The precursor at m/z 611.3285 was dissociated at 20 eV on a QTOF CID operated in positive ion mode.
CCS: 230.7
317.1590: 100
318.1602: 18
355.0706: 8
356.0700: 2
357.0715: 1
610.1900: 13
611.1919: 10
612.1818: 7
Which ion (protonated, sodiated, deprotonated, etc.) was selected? [2M+Na]+
Which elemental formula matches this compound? C14H22N4O3
What's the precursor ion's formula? C28H44N8NaO6+
Exercise: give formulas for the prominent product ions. 317.1590 C14H22N4NaO3+
